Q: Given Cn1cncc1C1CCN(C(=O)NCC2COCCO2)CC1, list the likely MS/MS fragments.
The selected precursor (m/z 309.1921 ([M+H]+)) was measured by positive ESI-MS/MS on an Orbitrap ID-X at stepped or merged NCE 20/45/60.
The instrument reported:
	309.1925  100 C15H25N4O3+
	192.1131  43 C10H14N3O+
	166.1338  45 C9H16N3+
	164.1175  5 C9H14N3+
	164.0817  72 C8H10N3O+
	149.1072  21 C9H13N2+
	135.0915  3 C8H11N2+
	127.0500  7 C5H7N2O2+
	121.0759  18 C7H9N2+
	109.0759  8 C6H9N2+
	108.0806  10 C7H10N+
	95.0602  30 C5H7N2+
	84.0806  8 C5H10N+
	83.0602  7 C4H7N2+
	82.0649  3 C5H8N+
	56.0494  5 C3H6N+
